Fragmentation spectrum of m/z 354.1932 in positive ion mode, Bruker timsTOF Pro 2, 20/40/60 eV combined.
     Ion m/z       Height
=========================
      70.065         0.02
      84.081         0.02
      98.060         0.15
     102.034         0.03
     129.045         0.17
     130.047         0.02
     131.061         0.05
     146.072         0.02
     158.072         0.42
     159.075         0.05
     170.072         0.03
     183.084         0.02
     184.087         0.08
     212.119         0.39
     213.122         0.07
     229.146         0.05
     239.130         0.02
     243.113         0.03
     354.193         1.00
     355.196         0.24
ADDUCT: [M+H]+
FORMULA: C19H23N5O2
SMILES: O=C1CCCC(C(=O)N2CCCC2CNc2cnc3ccccc3n2)N1
